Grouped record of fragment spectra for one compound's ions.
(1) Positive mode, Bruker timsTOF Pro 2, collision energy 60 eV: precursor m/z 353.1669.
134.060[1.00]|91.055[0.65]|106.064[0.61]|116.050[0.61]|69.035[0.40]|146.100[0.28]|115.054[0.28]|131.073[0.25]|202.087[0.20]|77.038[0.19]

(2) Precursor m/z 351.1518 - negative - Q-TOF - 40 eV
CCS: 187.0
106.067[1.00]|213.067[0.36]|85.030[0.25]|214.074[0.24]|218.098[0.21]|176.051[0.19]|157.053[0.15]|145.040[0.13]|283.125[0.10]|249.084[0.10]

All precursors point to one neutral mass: 352.1596 from 353.1669 as [M+H]+; 352.1591 from 351.1518 as [M-H]-.
1. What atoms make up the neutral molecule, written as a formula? C21H21FN2O2
2. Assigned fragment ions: from the [M-H]- precursor, 214.074 C12H10N2O2-; 213.067 C12H9N2O2-; 176.051 C10H7FNO-; 157.053 C10H7NO-; 145.040 C8H5N2O-
3. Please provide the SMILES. CN(C(=O)C1CC1)c1ccccc1C(=O)NC1CC1c1ccc(F)cc1
4. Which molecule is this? N-[2-(4-fluorophenyl)cyclopropyl]-2-(N-methylcyclopropaneamido)benzamide
